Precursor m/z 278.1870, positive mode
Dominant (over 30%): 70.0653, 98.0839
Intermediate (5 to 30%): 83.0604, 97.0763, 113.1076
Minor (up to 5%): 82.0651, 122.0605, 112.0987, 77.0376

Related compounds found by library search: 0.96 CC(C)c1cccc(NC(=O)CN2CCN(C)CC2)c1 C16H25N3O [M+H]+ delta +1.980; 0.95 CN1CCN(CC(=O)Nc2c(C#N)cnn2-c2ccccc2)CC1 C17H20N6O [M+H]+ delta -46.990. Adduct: [M+H]+. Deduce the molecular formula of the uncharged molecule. C15H23N3O2. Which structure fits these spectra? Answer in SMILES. C(=O)(CN1CCN(C)CC1)Nc1ccc(OCC)cc1. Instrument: Bruker timsTOF Pro 2. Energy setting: 60 eV. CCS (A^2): 172.3.
